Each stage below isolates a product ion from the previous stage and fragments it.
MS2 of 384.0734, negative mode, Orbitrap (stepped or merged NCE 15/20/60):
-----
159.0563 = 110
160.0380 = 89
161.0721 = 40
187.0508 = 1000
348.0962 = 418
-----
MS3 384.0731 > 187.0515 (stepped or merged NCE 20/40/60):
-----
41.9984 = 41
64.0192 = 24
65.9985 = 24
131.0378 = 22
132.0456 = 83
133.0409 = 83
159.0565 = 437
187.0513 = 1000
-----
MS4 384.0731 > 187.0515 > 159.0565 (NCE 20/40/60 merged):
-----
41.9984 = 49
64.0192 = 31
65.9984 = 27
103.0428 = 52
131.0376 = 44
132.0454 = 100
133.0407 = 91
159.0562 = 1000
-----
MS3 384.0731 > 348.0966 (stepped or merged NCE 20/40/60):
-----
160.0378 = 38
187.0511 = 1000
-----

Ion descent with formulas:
C17H14ClF3N3O2- -(C7H7ClF3N)-> C10H7N2O2- -(CO)-> C9H7N2O-
C17H14ClF3N3O2- -(ClH)-> C17H13F3N3O2-
adduct	[M+Cl]-
formula	C17H14F3N3O2
smiles	Cc1cc(C)n(CC(=O)Nc2ccccc2C(F)(F)F)c(=O)c1C#N
